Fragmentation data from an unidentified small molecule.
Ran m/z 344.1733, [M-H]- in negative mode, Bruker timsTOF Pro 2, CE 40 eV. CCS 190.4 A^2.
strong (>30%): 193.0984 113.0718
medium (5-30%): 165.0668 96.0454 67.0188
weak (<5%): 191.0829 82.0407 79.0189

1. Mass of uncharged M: 345.1801
2. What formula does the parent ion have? C17H22N5O3-
3. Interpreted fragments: 193.0984 C10H13N2O2-, 191.0829 C10H11N2O2-, 165.0668 C8H9N2O2-, 113.0718 C5H9N2O-, 96.0454 C5H6NO-, 67.0188 C4H3O-
4. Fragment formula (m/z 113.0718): C5H9N2O-
5. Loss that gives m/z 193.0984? C7H9N3O
6. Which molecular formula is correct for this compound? C17H23N5O3
7. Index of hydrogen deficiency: 9
8. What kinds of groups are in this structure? amide; urea; pyrrolidine; furan; pyrazole
9. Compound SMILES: CCCn1nccc1NC(=O)N1CCCC1C(=O)NCc1ccco1
